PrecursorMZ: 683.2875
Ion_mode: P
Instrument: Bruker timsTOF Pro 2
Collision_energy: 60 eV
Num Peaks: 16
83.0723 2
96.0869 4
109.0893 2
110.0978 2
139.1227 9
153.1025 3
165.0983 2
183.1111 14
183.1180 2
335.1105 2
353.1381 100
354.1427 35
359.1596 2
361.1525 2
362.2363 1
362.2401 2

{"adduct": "[2M+Na]+", "neutral_mass": "330.1492", "formula": "C17H19FN4O2", "fragments": "353.1381 C17H19FN4NaO2+", "name": "1-[1-(4-fluorophenyl)-5-methyl-1H-pyrazole-4-carbonyl]-N-methylpyrrolidine-2-carboxamide", "smiles": "CNC(=O)C1CCCN1C(=O)c1cnn(-c2ccc(F)cc2)c1C"}
